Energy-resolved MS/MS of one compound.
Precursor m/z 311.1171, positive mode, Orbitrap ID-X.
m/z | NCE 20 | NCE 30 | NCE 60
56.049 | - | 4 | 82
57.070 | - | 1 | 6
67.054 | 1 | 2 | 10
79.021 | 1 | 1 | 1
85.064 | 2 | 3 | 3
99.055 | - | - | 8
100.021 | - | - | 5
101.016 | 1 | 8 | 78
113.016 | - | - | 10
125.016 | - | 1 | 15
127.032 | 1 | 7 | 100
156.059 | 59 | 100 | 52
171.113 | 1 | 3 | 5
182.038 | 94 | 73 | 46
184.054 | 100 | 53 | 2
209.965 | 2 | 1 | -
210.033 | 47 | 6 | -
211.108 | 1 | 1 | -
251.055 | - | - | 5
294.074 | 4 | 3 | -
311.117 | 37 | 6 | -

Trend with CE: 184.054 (C7H10N3OS+) dominant early, 127.032 (C5H7N2S+) dominant late.
Adduct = [M+H]+
Fragments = 210.033 C8H8N3O2S+; 184.054 C7H10N3OS+; 182.038 C7H8N3OS+; 156.059 C6H10N3S+; 127.032 C5H7N2S+; 125.016 C5H5N2S+; 101.016 C3H5N2S+; 56.049 C3H6N+
Formula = C13H18N4O3S
Smiles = O=C(NC1CCOCC1)N1CCN(c2nccs2)C(=O)C1
